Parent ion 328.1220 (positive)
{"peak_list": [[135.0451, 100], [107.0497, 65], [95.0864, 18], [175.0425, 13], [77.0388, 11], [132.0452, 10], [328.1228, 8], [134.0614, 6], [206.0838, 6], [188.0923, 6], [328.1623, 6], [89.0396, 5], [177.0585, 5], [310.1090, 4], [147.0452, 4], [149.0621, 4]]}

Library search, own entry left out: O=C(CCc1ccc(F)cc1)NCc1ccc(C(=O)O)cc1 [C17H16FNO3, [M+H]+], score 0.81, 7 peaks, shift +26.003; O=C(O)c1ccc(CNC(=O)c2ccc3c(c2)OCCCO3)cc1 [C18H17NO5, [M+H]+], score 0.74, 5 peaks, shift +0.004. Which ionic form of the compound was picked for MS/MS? [M+H]+. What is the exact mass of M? 327.1140. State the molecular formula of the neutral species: C15H21NO5S. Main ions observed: 206.0838 C8H16NO3S+; 175.0425 C7H11O3S+; 135.0451 C8H7O2+; 134.0614 C8H8NO+; 132.0452 C8H6NO+; 107.0497 C7H7O+; 95.0864 C7H11+; 77.0388 C6H5+. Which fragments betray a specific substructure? 77.0388 = phenyl. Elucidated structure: O=C(O)c1ccc(CNS(=O)(=O)CCC2CCOCC2)cc1. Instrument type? Bruker timsTOF Pro 2. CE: stepped 20/40/60 eV. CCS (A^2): 176.9.
